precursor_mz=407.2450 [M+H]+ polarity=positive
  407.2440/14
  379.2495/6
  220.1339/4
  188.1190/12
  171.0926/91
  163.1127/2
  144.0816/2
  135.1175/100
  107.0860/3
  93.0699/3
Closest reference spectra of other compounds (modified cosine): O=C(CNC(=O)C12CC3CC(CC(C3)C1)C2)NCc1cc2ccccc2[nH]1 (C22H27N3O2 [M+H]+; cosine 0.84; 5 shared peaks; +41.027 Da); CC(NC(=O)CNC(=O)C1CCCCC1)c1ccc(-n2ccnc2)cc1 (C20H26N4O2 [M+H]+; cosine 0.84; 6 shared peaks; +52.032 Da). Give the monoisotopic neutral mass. 406.2369. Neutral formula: C24H30N4O2. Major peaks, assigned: 188.1190 C11H14N3+, 171.0926 C11H11N2+, 135.1175 C10H15+. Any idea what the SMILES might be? CC(NC(=O)CNC(=O)C12CC3CC(CC(C3)C1)C2)c1ccc(-n2ccnc2)cc1. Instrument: Bruker timsTOF Pro 2. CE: 40 eV. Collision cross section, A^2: 211.0.
